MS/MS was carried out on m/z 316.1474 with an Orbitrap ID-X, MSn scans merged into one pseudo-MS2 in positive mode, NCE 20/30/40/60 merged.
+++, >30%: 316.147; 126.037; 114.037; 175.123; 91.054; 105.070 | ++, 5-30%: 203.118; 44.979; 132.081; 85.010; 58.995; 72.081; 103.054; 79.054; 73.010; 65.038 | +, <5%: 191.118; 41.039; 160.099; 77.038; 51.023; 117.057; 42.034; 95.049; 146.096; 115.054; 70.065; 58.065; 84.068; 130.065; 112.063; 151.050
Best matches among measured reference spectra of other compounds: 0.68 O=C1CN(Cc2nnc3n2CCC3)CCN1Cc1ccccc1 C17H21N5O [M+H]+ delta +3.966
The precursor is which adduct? [M+H]+
Monoisotopic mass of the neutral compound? 315.1405
Formula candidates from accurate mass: C16H23ClFNO2 (0.0 ppm), C17H21N3OS (-1.3 ppm), C12H24F2NO4P (-3.1 ppm), C19H22ClNO (+3.6 ppm), C14H22FN3O2S (-4.9 ppm); 16 CHNOPSFCl formulas within 5 ppm
Provide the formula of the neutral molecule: C17H21N3OS
Annotate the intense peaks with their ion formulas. 175.123 C11H15N2+, 126.037 C6H8NS+, 114.037 C5H8NS+, 105.070 C8H9+, 91.054 C7H7+
Any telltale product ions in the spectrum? 91.054 = benzyl/tropylium
Proposed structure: Cc1nc(C)c(CN2CCN(Cc3ccccc3)C(=O)C2)s1
